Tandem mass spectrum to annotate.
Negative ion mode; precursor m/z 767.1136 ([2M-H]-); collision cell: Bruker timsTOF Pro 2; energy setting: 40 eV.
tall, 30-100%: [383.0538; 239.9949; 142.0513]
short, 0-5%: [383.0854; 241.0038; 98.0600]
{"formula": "C13H15F3N2O6S", "groups": "carboxylic acid; amide; sulfonamide; benzene ring; trifluoromethyl", "smiles": "CC(NC(=O)CCNS(=O)(=O)c1ccc(OC(F)(F)F)cc1)C(=O)O", "name": "(2S)-2-{3-[4-(trifluoromethoxy)benzenesulfonamido]propanamido}propanoic acid"}
